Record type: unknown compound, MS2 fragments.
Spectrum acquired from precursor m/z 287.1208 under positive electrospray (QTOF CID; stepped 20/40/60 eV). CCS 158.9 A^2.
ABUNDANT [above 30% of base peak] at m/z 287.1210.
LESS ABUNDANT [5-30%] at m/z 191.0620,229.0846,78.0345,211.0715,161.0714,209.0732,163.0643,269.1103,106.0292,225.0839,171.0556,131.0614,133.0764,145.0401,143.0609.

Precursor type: [M+H]+. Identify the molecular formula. C13H16F2N2O3. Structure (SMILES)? CC1CN(c2ncccc2C(=O)O)CC(C)(C(F)F)O1. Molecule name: 2-[2-(difluoromethyl)-2,6-dimethylmorpholin-4-yl]pyridine-3-carboxylic acid.
